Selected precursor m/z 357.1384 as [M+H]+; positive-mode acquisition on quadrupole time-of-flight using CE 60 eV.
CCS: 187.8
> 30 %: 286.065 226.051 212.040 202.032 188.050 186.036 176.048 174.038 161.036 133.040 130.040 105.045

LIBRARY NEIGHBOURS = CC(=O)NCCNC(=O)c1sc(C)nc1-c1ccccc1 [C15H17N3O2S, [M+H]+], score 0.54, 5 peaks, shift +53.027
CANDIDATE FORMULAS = C18H20N4O2S (+1.2 ppm), C14H25FO7S (+1.7 ppm), C17H24O6S (+5.0 ppm); 83 CHNOPSFCl formulas within 10 ppm
FORMULA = C18H20N4O2S
SMILES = Cc1cc(-c2cc(C(=O)N3CCC(N)C3)c3c(C)noc3n2)c(C)s1
